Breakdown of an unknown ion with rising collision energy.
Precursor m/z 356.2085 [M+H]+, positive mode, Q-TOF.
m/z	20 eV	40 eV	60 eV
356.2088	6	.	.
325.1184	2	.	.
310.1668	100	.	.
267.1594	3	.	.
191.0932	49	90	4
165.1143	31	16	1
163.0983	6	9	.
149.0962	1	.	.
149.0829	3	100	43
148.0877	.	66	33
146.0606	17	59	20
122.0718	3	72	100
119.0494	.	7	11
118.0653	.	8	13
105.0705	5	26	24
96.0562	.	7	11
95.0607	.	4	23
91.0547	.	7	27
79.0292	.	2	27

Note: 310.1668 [C17H20N5O+] is the top peak at low CE, replaced by 122.0718 [C6H8N3+] once the energy is high.
{"fragments": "310.1668 C17H20N5O+; 191.0932 C9H11N4O+; 165.1143 C8H13N4+; 149.0829 C7H9N4+; 148.0877 C8H10N3+; 146.0606 C9H8NO+; 122.0718 C6H8N3+; 119.0494 C8H7O+", "formula": "C19H25N5O2", "smiles": "CCOCc1ccccc1CNC(=O)N1CCN(c2ncccn2)CC1", "name": "N-{[2-(ethoxymethyl)phenyl]methyl}-4-(pyrimidin-2-yl)piperazine-1-carboxamide"}
